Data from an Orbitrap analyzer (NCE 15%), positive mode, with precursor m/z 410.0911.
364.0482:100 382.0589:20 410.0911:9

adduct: [M+H]+
neutral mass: 409.0829
candidate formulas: C11H16F5N5O4S (-1.2 ppm), C21H16ClN3O4 (+2.2 ppm), C19H21ClFN3S2 (-2.7 ppm); 103 CHNOPSFCl formulas within 5 ppm
formula: C21H16ClN3O4
fragments: 382.0589 C19H13ClN3O4+, 364.0482 C19H11ClN3O3+
neutral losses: C2H4 (ethylene) to 382.0589; C2H6O (ethanol) to 364.0482
name: Cdc7-IN-1
smiles: CCOC(=O)c1c(Nc2ccccc2Cl)oc(C=C2C=Nc3ncccc32)c1O
